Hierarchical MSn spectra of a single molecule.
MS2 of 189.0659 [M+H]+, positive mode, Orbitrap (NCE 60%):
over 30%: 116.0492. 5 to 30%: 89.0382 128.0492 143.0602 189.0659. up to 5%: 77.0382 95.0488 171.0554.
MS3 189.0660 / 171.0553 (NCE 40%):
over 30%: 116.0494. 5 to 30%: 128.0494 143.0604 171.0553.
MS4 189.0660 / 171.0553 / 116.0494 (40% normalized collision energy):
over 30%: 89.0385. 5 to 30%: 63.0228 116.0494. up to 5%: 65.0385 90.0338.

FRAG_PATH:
C10H9N2O2+, minus H2O gives C10H7N2O+, minus C2HNO gives C8H6N+
Formula: C10H8N2O2. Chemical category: Azoles. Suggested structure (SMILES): O=C(O)c1cnc(-c2ccccc2)[nH]1.
